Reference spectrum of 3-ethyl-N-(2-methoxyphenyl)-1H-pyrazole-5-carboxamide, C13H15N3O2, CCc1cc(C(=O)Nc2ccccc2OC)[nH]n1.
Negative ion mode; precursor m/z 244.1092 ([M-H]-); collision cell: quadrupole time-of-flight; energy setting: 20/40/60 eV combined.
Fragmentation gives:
# strong
107.0376 [C6H5NO-] 212.0831 [C12H10N3O-]
# medium
95.0614 [C5H7N2-] 134.0241 [C7H4NO2-] 228.0779 [C12H10N3O2-] 229.0856 [C12H11N3O2-] 244.1091 [C13H14N3O2-]
# weak
155.0482 185.0728 [C11H9N2O-] 197.0593
CCS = 159.8
